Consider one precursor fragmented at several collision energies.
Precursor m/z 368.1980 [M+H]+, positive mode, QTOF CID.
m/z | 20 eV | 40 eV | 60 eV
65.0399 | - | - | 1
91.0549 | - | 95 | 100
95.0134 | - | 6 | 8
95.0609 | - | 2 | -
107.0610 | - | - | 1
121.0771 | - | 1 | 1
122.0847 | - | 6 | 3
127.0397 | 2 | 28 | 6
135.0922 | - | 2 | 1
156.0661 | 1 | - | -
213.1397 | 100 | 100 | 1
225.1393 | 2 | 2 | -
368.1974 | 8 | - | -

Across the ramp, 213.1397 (C14H17N2+) is the base peak at the low end and 91.0549 (C7H7+) at the high end.
Q: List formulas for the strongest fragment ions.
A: 213.1397 C14H17N2+, 127.0397 C6H7O3+, 91.0549 C7H7+
Q: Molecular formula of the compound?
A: C21H25N3O3
Q: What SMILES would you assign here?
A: O(C)C(=O)C1(C(=O)N2CC(C)(C)C2c2nccn2Cc2ccccc2)CC1
